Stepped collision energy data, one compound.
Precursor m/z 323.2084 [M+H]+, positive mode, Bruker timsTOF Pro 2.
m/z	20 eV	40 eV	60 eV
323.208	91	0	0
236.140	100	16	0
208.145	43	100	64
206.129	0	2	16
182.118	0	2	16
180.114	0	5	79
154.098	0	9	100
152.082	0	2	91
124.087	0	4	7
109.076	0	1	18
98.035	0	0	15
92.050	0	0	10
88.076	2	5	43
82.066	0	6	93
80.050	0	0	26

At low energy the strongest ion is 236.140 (C12H18N3O2+), but at high energy 154.098 (C7H12N3O+) outgrows it.
Give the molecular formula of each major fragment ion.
236.140 C12H18N3O2+; 208.145 C11H18N3O+; 206.129 C11H16N3O+; 182.118 C10H16NO2+; 180.114 C9H14N3O+; 154.098 C7H12N3O+; 152.082 C7H10N3O+; 109.076 C6H9N2+
What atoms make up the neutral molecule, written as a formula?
C16H26N4O3
Give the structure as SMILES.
CC(C)(C)c1nc(N2CCC(C(=O)N3CCOCC3)CC2)no1
